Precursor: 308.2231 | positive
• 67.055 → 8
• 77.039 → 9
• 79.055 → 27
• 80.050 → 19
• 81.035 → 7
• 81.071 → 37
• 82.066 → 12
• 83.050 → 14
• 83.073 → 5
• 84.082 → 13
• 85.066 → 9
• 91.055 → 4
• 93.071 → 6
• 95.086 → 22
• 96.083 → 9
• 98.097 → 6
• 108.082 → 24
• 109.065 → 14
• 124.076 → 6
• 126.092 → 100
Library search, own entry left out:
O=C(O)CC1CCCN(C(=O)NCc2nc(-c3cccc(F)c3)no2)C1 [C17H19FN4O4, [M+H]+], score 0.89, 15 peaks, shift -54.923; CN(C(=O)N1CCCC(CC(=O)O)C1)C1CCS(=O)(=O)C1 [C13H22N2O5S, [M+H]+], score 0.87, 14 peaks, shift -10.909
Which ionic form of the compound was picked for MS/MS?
[M+H]+
Monoisotopic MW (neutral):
307.2147
So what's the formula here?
C18H29NO3
Annotation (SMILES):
CC(C)OC(=O)CC1CCCN(C(=O)CC2=CCCCC2)C1
MS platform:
Bruker timsTOF Pro 2
CE:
60 eV
